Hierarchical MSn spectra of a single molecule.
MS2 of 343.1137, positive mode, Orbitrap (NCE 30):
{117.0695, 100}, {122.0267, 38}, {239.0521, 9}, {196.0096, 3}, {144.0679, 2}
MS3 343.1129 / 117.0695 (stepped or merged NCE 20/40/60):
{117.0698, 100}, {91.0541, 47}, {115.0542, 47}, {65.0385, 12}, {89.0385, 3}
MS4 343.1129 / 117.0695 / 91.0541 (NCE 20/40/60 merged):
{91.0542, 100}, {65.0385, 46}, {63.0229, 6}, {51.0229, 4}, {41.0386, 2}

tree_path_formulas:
C15H23N2O3S2+, minus C6H14N2O3S2 gives C9H9+, minus C2H2 gives C7H7+
{"adduct": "[M+H]+", "formula": "C15H22N2O3S2", "smiles": "CN(CC(=O)N1CCSC(c2ccccc2)CC1)S(C)(=O)=O"}
